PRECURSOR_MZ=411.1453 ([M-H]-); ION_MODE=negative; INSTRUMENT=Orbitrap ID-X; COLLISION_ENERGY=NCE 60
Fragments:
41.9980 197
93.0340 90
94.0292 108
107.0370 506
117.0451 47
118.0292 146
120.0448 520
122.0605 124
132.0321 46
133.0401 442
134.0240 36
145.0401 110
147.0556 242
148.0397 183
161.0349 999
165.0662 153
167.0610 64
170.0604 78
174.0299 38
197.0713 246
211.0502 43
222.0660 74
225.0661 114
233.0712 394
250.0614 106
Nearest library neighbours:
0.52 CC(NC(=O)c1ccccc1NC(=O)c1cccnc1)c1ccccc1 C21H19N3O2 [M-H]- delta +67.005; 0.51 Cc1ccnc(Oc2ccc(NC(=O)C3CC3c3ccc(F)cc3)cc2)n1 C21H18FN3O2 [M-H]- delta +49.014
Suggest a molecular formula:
C24H20N4O3
Note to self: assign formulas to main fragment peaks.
197.0713 C12H9N2O-; 165.0662 C8H9N2O2-; 161.0349 C8H5N2O2-; 148.0397 C8H6NO2-; 147.0556 C8H7N2O-; 133.0401 C7H5N2O-; 120.0448 C7H6NO-; 41.9980 CNO-
Compound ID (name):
N-[2-(1H-indol-3-yl)ethyl]-2-(5-oxopyrido[2,3-b][1,5]benzoxazepin-6(5H)-yl)acetamide
Structure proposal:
O=C(CN1C(=O)c2cccnc2Oc2ccccc21)NCCc1c[nH]c2ccccc12
